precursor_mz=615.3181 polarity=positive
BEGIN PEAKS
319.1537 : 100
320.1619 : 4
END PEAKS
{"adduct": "[2M+Na]+", "neutral_mass": "296.1637", "formula": "C17H20N4O", "fragments": "319.1537 C17H20N4NaO+", "rdbe": "10", "instrument": "Bruker timsTOF Pro 2", "collision_energy": "40 eV", "ccs": "245.2"}
